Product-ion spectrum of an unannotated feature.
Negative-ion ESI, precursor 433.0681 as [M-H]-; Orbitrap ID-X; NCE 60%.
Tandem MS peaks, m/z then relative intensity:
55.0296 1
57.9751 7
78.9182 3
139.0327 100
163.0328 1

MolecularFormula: C18H19ClN6OS2
Molecular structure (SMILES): Cc1cc(C)nc(SCc2nnc(SCC(=O)Nc3cccc(Cl)c3)n2C)n1
